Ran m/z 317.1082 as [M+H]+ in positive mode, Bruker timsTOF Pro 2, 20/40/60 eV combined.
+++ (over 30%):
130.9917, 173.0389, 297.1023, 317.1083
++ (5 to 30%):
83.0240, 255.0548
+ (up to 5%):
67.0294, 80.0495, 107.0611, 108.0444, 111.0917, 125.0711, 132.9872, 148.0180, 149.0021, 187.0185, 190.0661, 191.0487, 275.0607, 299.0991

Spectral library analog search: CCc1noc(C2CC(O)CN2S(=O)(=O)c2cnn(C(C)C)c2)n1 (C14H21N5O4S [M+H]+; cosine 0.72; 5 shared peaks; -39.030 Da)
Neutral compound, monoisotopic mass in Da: 316.1005
MolecularFormula: C12H17FN4O3S
Precursor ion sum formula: C12H18FN4O3S+
Main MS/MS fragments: 297.1023 C12H17N4O3S+, 255.0548 C9H11N4O3S+, 83.0240 C3H3N2O+
Any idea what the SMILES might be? C(C)(C)(F)c1cc(NS(=O)(=O)c2cnn(C(C)C)c2)no1
